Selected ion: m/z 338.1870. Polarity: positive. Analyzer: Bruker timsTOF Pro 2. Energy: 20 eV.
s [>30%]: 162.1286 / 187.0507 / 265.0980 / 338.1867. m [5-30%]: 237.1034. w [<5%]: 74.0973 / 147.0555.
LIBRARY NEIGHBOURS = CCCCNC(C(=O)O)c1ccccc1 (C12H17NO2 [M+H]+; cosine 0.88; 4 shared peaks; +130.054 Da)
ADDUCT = [M+H]+
CANDIDATE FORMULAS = C14H29Cl2N5 (-0.8 ppm), C17H24FN3O3 (-1.3 ppm), C20H23N3O2 (+2.1 ppm); 30 CHNOPSFCl formulas within 10 ppm
FORMULA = C20H23N3O2
SMILES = CCN(CC)C(C(=O)Nc1ccc2c(c1)CC(=O)N2)c1ccccc1
NAME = 2-(diethylamino)-N-(2-oxo-2,3-dihydro-1H-indol-5-yl)-2-phenylacetamide
